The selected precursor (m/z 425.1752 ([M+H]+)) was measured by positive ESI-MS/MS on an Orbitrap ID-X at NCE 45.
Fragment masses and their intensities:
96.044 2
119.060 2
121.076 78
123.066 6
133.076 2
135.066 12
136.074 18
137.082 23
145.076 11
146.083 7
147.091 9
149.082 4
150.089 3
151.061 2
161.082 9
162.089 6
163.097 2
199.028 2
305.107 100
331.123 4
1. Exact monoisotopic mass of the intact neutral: 424.1681
2. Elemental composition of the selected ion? C21H25N6O2S+
3. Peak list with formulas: 305.107 C14H17N4O2S+; 137.082 C6H9N4+; 136.074 C6H8N4+; 135.066 C6H7N4+; 121.076 C7H9N2+
4. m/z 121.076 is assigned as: C7H9N2+
5. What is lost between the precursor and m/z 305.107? C7H8N2
6. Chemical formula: C21H24N6O2S
7. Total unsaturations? 13
8. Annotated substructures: aniline nitrogen, benzene ring, pyridine, piperazine, pyrimidine
9. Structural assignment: CCc1ccc(S(=O)(=O)c2cnc(N3CCN(c4ccccn4)CC3)nc2N)cc1
10. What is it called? 5-(4-ETHYLBENZENESULFONYL)-2-[4-(PYRIDIN-2-YL)PIPERAZIN-1-YL]PYRIMIDIN-4-AMINE
